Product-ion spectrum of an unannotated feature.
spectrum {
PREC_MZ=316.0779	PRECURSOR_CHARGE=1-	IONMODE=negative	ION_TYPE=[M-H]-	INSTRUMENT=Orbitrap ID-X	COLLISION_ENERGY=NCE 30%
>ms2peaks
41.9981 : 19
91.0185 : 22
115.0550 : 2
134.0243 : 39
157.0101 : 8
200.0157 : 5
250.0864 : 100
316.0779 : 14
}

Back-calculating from [M-H]-, 316.0779 + 1.0073 yields a neutral mass of 317.0852 Da.
Candidate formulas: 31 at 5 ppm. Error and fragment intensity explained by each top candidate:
C11H14F2N5O2P -0.4 ppm, 100%
C12H14ClF2N5O -1.0 ppm, 100%
C7H11F4N7O3 -2.4 ppm, 80%
C17H13F2NO3 -3.7 ppm, 100%
C8H15F3N5O3P -4.1 ppm, 77%
Tie-break: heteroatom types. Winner C17H13F2NO3 (-3.7 ppm, RDBE 11); runner-up C11H14F2N5O2P needs more element kinds.
Fragment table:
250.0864 C16H12NO2-, loss of CF2O
157.0101 C7H3F2O2-, loss of C10H9NO
134.0243 C7H4NO2-, loss of C10H8F2O
91.0185 C6H3O-, loss of C11H9F2NO2
41.9981 CNO-, loss of C16H12F2O2; cyanate
The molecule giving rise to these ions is O=C(NC1Cc2ccccc2C1)c1ccc2c(c1)OC(F)(F)O2 (C17H13F2NO3).
